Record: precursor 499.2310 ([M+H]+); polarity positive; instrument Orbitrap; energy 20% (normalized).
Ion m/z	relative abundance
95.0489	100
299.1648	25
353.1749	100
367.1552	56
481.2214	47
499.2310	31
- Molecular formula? C28H34O8
- Fragment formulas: 367.1552 C22H23O5+; 353.1749 C22H25O4+; 95.0489 C6H7O+
